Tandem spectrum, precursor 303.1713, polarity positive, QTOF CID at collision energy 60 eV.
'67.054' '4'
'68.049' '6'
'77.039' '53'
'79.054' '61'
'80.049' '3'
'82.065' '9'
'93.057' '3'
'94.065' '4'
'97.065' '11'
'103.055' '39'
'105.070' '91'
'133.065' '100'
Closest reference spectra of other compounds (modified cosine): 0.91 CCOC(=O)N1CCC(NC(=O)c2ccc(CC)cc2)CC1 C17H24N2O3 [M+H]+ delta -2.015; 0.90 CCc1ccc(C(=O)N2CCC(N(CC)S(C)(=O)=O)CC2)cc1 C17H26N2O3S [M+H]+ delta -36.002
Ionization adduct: [M+H]+
Neutral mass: 302.1630
Which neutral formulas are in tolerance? C15H27O4P (-2.2 ppm), C17H22N2O3 (+3.2 ppm), C14H26N2O3S (-7.9 ppm); 22 CHNOPSFCl formulas within 10 ppm
Molecular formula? C17H22N2O3
Formula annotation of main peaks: 133.065 C9H9O+; 105.070 C8H9+; 103.055 C8H7+; 97.065 C6H9O+; 82.065 C5H8N+; 79.054 C6H7+; 77.039 C6H5+; 68.049 C4H6N+
Informative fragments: 77.039 = phenyl
Q: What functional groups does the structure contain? amide; secondary amine; benzene ring; pyrrolidine
Can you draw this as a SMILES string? C1NCC2CCOCC12C(=O)NCc1cccc2c1OCC2
Identify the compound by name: rac-(3aR,7aR)-N-[(2,3-dihydro-1-benzofuran-7-yl)methyl]-octahydropyrano[3,4-c]pyrrole-3a-carboxamide
